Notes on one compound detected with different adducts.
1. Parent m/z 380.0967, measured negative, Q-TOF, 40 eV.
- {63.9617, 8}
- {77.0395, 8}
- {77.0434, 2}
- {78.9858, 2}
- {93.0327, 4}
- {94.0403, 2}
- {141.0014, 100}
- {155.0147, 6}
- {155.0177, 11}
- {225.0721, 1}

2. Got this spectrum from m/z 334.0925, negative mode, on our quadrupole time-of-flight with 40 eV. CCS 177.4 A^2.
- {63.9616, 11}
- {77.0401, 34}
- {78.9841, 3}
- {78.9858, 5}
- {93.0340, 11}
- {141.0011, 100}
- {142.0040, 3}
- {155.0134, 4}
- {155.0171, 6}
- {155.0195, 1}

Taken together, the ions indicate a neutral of 335.0985 from 380.0967 as [M+HCOO]-; 335.0998 from 334.0925 as [M-H]-.
- what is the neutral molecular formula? C17H18FNO3S
- Which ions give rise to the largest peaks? from the [M-H]- precursor, 155.0171 C7H7O2S-; 141.0011 C6H5O2S-; 78.9858 CH3O2S-; 77.0401 C6H5-; 63.9616 O2S-
- Canonical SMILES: O=C(CCc1cccc(F)c1)NCCS(=O)(=O)c1ccccc1
